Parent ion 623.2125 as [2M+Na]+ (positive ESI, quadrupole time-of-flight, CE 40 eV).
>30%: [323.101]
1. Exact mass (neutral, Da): 300.1110
2. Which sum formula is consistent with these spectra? C16H16N2O4
